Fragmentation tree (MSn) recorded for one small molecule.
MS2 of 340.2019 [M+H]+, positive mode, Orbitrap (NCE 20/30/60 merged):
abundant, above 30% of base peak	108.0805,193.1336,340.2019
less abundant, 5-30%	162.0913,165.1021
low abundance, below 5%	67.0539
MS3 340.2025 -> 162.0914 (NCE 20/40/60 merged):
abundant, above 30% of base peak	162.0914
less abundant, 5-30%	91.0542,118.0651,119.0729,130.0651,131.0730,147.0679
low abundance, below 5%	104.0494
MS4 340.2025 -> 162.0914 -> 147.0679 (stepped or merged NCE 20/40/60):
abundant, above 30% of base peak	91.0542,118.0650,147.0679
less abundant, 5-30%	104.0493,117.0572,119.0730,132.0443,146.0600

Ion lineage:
C20H26N3O2+ -(C10H14N2O)-> C10H12NO+ -(CH3)-> C9H9NO+
- What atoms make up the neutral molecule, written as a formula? C20H25N3O2
- SMILES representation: COc1ccc2c(ccn2CCCNC(=O)Cn2c(C)ccc2C)c1
- Name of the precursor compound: 2-(2,5-dimethyl-1H-pyrrol-1-yl)-N-[3-(5-methoxy-1H-indol-1-yl)propyl]acetamide
